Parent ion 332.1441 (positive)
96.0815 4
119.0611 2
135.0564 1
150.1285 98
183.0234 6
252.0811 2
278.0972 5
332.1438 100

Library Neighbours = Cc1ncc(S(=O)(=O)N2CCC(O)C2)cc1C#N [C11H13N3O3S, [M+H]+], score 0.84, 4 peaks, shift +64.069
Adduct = [M+H]+
Formula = C17H21N3O2S
Precursor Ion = C17H22N3O2S+
Smiles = C1CCN(S(=O)(=O)c2cnc(C)c(C#N)c2)CC12CC=CCC2
Instrument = Bruker timsTOF Pro 2
Collision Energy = 20 eV
